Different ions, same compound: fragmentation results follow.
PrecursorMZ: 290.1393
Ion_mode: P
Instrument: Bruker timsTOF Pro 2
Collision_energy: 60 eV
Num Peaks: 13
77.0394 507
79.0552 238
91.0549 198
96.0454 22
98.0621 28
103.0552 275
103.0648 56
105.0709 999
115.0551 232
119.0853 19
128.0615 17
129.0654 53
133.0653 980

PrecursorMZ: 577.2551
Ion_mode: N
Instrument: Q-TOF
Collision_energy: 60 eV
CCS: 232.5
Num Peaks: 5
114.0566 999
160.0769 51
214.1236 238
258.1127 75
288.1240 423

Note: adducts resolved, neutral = 289.1320 from 290.1393 as [M+H]+, 289.1312 from 577.2551 as [2M-H]-.
Molecular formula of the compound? C16H19NO4
What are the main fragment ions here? from the [M+H]+ precursor, 133.0653 C9H9O+; 105.0709 C8H9+; 103.0552 C8H7+; 79.0552 C6H7+; 77.0394 C6H5+
Which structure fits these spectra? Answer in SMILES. O=C(O)C1CCN(C(=O)CC2OCCc3ccccc32)C1
